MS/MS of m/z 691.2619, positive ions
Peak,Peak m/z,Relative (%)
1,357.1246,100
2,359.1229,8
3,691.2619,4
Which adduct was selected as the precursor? [2M+Na]+. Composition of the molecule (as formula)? C17H22N2O3S. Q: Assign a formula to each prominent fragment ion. 357.1246 C17H22N2NaO3S+. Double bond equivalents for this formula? 8. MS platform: Bruker timsTOF Pro 2. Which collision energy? 20 eV. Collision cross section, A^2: 260.9.
